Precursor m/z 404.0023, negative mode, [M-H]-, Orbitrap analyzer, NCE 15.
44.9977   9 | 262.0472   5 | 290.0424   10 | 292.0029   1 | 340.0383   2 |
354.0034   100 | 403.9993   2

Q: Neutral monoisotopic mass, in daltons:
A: 405.0094
Q: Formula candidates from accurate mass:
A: C16H8F5NO4S (+0.4 ppm), C19H8ClN5O2S (+2.1 ppm), C11H12ClF3N3O6P (-2.1 ppm), C14H16NO7PS2 (-2.5 ppm), C15H8ClN5O7 (-4.1 ppm); 110 CHNOPSFCl formulas within 5 ppm
Q: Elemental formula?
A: C16H8F5NO4S
Q: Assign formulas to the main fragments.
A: 290.0424 C15H7F3NO2-
Q: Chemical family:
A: Organic oxygen compounds > Organooxygen compounds > Ethers
Q: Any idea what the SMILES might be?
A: N#Cc1cc(F)cc(Oc2ccc3c(c2C(F)F)C(O)C(F)(F)S3(=O)=O)c1
Q: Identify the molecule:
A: HIF-2alpha-IN-1
